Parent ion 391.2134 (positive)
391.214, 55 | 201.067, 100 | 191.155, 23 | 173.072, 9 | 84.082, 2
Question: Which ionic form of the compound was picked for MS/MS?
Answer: [M+H]+
Question: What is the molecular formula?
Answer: C23H26N4O2
Question: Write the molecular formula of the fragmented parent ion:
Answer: C23H27N4O2+
Question: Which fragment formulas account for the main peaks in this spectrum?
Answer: 201.067 C11H9N2O2+; 191.155 C12H19N2+; 173.072 C10H9N2O+
Question: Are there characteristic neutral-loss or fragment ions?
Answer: 84.082 = tetrahydropyridinium (piperidine type)
Question: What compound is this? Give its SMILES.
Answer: Cc1ccccc1NC1CCN(C(=O)Cn2cnc3c(C)cccc3c2=O)CC1
Question: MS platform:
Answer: Bruker timsTOF Pro 2
Question: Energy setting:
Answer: 20 eV
Question: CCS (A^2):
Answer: 189.6
